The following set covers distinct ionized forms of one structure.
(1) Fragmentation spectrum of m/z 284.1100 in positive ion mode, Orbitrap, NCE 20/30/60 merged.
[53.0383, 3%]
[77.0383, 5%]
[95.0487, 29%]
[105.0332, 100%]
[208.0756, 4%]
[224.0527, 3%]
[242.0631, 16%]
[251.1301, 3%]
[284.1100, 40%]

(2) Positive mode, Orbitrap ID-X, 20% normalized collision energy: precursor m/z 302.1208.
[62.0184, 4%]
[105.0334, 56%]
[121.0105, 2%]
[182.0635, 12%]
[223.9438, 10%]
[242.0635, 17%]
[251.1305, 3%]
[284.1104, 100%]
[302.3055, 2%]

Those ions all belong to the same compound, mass 301.1133 from 284.1100 as [M+H-H2O]+, 301.1135 from 302.1208 as [M+H]+.
{"formula": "C17H19NO2S", "fragments": "from the [M+H-H2O]+ precursor, 242.0631 C14H12NOS+; 105.0332 C7H5O+; 77.0383 C6H5+", "smiles": "c1cc(C(O)CC(=O)c2ccccc2)c(=S)n(C(C)C)c1"}
